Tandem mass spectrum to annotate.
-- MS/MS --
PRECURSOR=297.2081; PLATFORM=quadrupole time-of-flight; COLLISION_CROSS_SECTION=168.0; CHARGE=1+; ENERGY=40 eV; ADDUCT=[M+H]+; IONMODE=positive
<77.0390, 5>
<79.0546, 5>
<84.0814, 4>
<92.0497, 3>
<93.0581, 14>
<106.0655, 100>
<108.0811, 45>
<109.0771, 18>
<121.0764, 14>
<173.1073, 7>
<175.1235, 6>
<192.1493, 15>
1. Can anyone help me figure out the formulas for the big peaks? 192.1493 C11H18N3+; 109.0771 C6H9N2+; 108.0811 C7H10N+; 106.0655 C7H8N+; 93.0581 C6H7N+
2. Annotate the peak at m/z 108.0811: C7H10N+
3. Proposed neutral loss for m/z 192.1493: C7H7N
4. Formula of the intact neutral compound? C18H24N4
5. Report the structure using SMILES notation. Cc1ccnc(NCC2CCN(Cc3cccnc3C)C2)c1
